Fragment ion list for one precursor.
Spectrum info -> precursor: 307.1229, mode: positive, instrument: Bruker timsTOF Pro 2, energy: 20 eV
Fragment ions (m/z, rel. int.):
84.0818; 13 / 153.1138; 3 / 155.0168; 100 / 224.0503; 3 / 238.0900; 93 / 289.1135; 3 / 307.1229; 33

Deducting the [M+H]+ adduct from the precursor gives 307.1229 - 1.0073 = 306.1156 Da.
Q: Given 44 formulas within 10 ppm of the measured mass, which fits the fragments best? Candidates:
C14H18N4O2S +1.9 ppm, 100%
C9H13F3N8O -2.7 ppm, 100%
C10H18N4O7 -6.3 ppm, 100%
While C14H18N4O2S and C10H18N4O7 explain an equal share of the peaks, the assignment goes to C14H18N4O2S (+1.9 ppm, RDBE 8).
Key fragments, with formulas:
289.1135 C14H17N4OS+, loss of water (H2O)
238.0900 C12H16NO2S+, loss of C2H3N3
155.0168 C7H7O2S+, loss of C7H12N4
84.0818 C5H10N+, loss of C9H9N3O2S; tetrahydropyridinium (piperidine type)
These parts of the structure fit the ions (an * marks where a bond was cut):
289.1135 *C(=O)c1cc(CN2CCCC(n3cncn3)C2)c(C)s1
238.0900 *C1CCCN(Cc2cc(C(=O)O)sc2C)C1
155.0168 *Cc1cc(C(=O)O)sc1C
84.0818 *C1CCCN(*)C1
This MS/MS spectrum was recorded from Cc1sc(C(=O)O)cc1CN1CCCC(n2cncn2)C1, which has the formula C14H18N4O2S.
